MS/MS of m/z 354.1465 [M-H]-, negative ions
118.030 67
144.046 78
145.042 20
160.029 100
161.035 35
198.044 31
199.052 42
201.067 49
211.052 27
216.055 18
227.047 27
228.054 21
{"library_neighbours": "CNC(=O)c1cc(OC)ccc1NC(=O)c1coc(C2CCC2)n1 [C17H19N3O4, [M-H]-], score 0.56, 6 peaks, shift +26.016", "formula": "C19H21N3O4", "precursor_ion": "C19H20N3O4-", "fragments": "227.047 C12H7N2O3-; 211.052 C12H7N2O2-; 201.067 C11H9N2O2-; 199.052 C11H7N2O2-; 198.044 C11H6N2O2-; 145.042 C8H5N2O-; 144.046 C9H6NO-; 118.030 C7H4NO-", "smiles": "COc1ccc(NC(=O)c2coc(C3CCC3)n2)c(C(=O)NC2CC2)c1", "instrument": "Bruker timsTOF Pro 2", "collision_energy": "60 eV", "ccs": "190.8"}
